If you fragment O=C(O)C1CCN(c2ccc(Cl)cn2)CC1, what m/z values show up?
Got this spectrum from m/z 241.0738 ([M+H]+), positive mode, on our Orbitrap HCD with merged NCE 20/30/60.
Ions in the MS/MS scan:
**big peaks, 30-100%** 241.0739 [C11H14ClN2O2+] 223.0634 [C11H12ClN2O+] 195.0684 [C10H12ClN2+] 141.0214 [C6H6ClN2+]
**mid-size peaks, 5-30%** 193.0528 [C10H10ClN2+] 167.0371 [C8H8ClN2+] 130.0054 55.0542 [C4H7+]
